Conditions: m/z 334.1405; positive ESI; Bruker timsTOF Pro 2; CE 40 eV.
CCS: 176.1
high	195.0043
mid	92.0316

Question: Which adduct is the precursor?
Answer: [M+H]+
Question: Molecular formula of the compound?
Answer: C14H21F2N3O2S
Question: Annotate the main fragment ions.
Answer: 195.0043 C5H5F2N2O2S+
Question: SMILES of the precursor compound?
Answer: CC(C)(C)C1=CCN(S(=O)(=O)c2cnn(CC(F)F)c2)CC1
Question: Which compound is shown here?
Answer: 4-tert-butyl-1-{[1-(2,2-difluoroethyl)-1H-pyrazol-4-yl]sulfonyl}-1,2,3,6-tetrahydropyridine
